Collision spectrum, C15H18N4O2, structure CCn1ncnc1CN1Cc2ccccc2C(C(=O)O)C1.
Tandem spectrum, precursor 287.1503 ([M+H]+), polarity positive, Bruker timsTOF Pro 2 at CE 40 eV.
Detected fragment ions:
103.055;93 (C8H7+),105.071;30 (C8H9+),115.055;49 (C9H7+),117.069;112 (C9H9+),130.066;151 (C9H8N+),131.050;42 (C9H7O+),132.082;502 (C9H10N+),133.066;20 (C9H9O+),144.082;67 (C10H10N+),162.092;262 (C10H12NO+),190.087;999 (C11H12NO2+)
